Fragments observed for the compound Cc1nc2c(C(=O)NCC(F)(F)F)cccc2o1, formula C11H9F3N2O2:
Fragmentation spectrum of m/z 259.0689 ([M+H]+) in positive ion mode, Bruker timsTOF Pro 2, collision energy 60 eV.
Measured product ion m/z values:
63.023:12 77.038:19[C6H5+] 78.033:41 91.018:79 104.049:39[C7H6N+] 106.029:100 117.021:13[C7H3NO+] 132.044:80[C8H6NO+]
